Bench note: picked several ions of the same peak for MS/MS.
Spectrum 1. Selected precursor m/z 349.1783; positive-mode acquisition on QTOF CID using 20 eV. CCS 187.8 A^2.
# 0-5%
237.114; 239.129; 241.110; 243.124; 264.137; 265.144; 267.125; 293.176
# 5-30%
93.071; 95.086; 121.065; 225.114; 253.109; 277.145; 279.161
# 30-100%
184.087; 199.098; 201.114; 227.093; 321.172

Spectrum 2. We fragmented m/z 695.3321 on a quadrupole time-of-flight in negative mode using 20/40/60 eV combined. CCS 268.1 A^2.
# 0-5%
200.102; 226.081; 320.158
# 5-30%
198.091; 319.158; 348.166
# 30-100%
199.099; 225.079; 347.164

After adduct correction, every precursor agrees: 348.1710 from 349.1783 as [M+H]+; 348.1697 from 695.3321 as [2M-H]-.
Write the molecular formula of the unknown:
C19H20N6O
Formula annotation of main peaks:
from the [M+H]+ precursor, 321.172 C19H21N4O+; 227.093 C12H11N4O+; 201.114 C11H13N4+; 199.098 C11H11N4+; 184.087 C11H10N3+
Suggested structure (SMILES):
C#CCCC1(CCC(=O)Nc2cccc(-c3nc(C4CC4)n[nH]3)c2)N=N1
